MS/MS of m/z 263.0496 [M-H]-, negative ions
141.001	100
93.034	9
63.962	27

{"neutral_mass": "264.0569", "formula": "C12H12N2O3S", "fragments": "141.001 C6H5O2S-; 93.034 C6H5O-; 63.962 O2S-", "groups": "methoxy; sulfonamide; benzene ring; pyridine", "smiles": "COc1ccc(NS(=O)(=O)c2ccccc2)cn1", "instrument": "Orbitrap ID-X", "collision_energy": "NCE 60"}
